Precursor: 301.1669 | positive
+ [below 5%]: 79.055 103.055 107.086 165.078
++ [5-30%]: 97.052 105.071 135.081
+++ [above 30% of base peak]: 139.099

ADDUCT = [M+H]+
FORMULA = C16H20N4O2
SMILES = COc1ccc(C)cc1CC(=O)Nc1nnc2n1CCCC2
INSTRUMENT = Bruker timsTOF Pro 2
COLLISION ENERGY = 40 eV
CCS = 171.8
